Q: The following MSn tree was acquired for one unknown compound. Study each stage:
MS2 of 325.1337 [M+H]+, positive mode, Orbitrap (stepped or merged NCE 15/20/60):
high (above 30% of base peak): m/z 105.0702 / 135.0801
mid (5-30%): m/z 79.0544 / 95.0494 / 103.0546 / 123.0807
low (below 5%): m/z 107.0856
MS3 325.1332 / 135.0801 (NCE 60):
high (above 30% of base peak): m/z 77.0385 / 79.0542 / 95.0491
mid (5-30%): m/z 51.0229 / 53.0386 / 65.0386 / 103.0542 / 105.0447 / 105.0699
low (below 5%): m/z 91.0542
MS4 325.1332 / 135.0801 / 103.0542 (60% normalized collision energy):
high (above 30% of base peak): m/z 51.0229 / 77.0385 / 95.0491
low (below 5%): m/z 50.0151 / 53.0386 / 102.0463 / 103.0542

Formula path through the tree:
C14H21N4O3S+, minus C5H10N4O2S gives C9H11O+, minus CH4O gives C8H7+
FORMULA: C14H20N4O3S
SMILES: COc1ccc(C)cc1Cn1nnc(C(C)(C)S(C)(=O)=O)n1
